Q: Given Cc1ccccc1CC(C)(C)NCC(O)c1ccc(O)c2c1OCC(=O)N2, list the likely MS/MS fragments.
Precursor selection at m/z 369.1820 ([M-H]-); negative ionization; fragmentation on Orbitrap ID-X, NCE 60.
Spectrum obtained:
135.0324 100% = C7H5NO2-, 148.0403 33% = C8H6NO2-, 161.0354 87% = C8H5N2O2-, 162.0433 35% = C8H6N2O2-, 189.0666 14% = C10H9N2O2-, 190.0506 23% = C10H8NO3-, 204.0898 12% = C11H12N2O2-, 231.0768 18% = C12H11N2O3-
